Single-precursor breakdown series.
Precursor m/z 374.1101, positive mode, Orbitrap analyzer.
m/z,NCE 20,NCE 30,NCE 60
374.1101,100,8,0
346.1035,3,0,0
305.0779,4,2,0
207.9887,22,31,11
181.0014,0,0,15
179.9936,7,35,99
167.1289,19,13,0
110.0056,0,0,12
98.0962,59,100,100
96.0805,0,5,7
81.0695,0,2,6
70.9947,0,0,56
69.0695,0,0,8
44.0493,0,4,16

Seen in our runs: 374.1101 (C17H20N5OS2+) tops the low-energy scan, 98.0962 (C6H12N+) tops the high-energy scan.
adduct	[M+H]+
fragments	207.9887 C9H6NOS2+, 181.0014 C8H7NS2+, 179.9936 C8H6NS2+, 167.1289 C8H15N4+, 110.0056 C5H4NS+, 98.0962 C6H12N+, 44.0493 C2H6N+
formula	C17H19N5OS2
smiles	O=C(Cc1csc(-c2cccs2)n1)N1CCC(Cn2ccnn2)CC1
